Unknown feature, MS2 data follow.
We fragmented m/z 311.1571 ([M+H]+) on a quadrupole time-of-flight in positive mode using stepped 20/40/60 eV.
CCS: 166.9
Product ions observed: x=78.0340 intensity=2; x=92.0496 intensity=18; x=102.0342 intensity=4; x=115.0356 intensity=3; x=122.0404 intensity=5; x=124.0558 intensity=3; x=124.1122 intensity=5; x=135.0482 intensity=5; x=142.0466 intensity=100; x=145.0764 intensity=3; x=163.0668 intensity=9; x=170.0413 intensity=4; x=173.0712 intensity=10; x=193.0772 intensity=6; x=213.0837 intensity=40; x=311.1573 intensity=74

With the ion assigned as [M+H]+, the free molecule has mass 311.1571 - 1.0073 = 310.1498.
Even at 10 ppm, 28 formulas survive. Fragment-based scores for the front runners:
C9H20F2N8S -0.5 ppm, 63%
C16H20F2N2O2 +1.7 ppm, 100%
C9H17F3N8O +6.7 ppm, 88%
C14H19F5N2 +9.6 ppm, 60%
C11H18F4N6 -9.9 ppm, 63%
Fragment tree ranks C16H20F2N2O2 first (+1.7 ppm, RDBE 7).
Assign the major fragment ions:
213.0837 C10H11F2N2O+, loss of C6H10O
193.0772 C10H10FN2O+, loss of C6H11FO
173.0712 C10H9N2O+, loss of C6H12F2O
163.0668 C9H8FN2+, loss of C7H13FO2
142.0466 C7H6F2N+, loss of C9H15NO2
135.0482 C8H6FN+, loss of C8H15FNO2
124.1122 C8H14N+, loss of C8H7F2NO2
122.0404 C7H5FN+, loss of C9H16FNO2
92.0496 C6H6N+, loss of C10H15F2NO2
Substructures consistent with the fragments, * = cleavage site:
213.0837 *CCN(*)C(=O)C(F)(F)c1ncccc1C
142.0466 *C(F)(F)c1ncccc1C
92.0496 *c1ncccc1C
Formula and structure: C16H20F2N2O2; O=C(N1CCOC2CCCCC21)C(F)(F)c1ncccc1C
